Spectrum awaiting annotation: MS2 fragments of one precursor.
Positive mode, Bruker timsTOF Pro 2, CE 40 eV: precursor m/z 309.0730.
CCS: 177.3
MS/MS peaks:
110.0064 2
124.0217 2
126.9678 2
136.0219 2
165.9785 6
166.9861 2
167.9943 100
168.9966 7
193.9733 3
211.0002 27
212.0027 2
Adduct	[M+H]+
Neutral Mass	308.0653
Precursor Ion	C14H17N2O2S2+
Fragments	211.0002 C8H7N2OS2+; 167.9943 C7H6NS2+; 165.9785 C7H4NS2+
Formula	C14H16N2O2S2
Rdbe	8
Groups	amide, methoxy, thiophene, thiazole
Smiles	COCC(NC(=O)c1cnc(-c2ccsc2)s1)C1CC1
Name	N-(1-cyclopropyl-2-methoxyethyl)-2-(thiophen-3-yl)-1,3-thiazole-5-carboxamide
